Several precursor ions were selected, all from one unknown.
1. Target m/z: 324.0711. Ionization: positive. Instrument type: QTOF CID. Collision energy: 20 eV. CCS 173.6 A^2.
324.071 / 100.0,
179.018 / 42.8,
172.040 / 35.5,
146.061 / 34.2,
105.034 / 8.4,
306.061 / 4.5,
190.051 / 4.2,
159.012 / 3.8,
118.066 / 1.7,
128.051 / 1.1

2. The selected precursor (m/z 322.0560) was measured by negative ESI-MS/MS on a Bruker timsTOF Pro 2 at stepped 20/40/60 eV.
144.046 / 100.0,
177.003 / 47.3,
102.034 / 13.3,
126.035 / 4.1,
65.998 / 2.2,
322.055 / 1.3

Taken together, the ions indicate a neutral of 323.0638 from 324.0711 as [M+H]+, 323.0633 from 322.0560 as [M-H]-.
FORMULA	C13H8F3N5O2
FRAGMENTS	from the [M+H]+ precursor, 306.061 C13H7F3N5O+, 179.018 C4H2F3N4O+, 172.040 C10H6NO2+
SMILES	O=C(Nc1nnc(C(F)(F)F)[nH]1)c1cc(-c2ccccc2)on1
NAME	5-phenyl-N-[5-(trifluoromethyl)-4H-1,2,4-triazol-3-yl]-1,2-oxazole-3-carboxamide
